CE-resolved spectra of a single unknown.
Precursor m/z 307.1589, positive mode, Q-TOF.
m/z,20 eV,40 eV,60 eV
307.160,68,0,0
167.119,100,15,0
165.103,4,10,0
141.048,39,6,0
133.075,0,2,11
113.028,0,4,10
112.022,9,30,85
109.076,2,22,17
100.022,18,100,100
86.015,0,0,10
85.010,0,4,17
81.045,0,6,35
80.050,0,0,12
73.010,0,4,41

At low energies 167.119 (C9H15N2O+) dominates the spectrum; 100.022 (C4H6NS+) does so at high energies.
adduct	[M+H]+
formula	C15H22N4OS
smiles	CCn1cc(C2OCCC2CNCc2scnc2C)cn1
name	{[2-(1-ethyl-1H-pyrazol-4-yl)oxolan-3-yl]methyl}[(4-methyl-1,3-thiazol-5-yl)methyl]amine
